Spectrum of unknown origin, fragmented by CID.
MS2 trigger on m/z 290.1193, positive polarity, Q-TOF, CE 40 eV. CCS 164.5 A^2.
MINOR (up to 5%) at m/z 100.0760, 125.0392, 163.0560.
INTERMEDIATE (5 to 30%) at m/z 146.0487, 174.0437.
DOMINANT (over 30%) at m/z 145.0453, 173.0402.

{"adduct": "[M+H]+", "neutral_mass": "289.1114", "fragments": "173.0402 C11H6FO+, 145.0453 C10H6F+", "formula": "C16H16FNO3", "smiles": "O=C(c1ccc(F)c2ccccc12)N1CC(O)CC1CO"}
